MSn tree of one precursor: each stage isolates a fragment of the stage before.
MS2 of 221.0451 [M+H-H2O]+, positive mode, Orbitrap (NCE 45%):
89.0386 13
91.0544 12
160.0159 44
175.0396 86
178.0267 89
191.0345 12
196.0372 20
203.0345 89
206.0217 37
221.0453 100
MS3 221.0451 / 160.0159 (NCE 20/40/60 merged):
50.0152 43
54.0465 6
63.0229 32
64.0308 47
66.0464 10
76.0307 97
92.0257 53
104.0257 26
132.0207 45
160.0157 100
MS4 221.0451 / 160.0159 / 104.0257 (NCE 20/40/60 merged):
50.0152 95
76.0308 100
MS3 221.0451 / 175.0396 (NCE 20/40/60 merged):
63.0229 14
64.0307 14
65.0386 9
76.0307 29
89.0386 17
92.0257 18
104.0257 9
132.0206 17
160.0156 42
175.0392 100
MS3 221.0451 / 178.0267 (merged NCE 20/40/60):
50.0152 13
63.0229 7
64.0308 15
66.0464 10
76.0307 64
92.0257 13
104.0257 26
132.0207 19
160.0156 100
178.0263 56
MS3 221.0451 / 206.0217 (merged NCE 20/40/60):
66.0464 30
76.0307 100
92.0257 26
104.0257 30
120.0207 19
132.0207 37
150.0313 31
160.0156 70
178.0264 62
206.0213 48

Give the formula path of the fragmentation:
C11H9O5+, minus C2H5O2 gives C9H4O3+, minus C2O2 gives C7H4O+
C11H9O5+, minus CH2O2 gives C10H7O3+
C11H9O5+, minus C2H3O gives C9H6O4+
C11H9O5+, minus CH3 gives C10H6O5+
Empirical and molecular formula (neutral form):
C11H10O6
2D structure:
c12c(cc(OC)c(C(=O)O)c1O)CCOC2=O
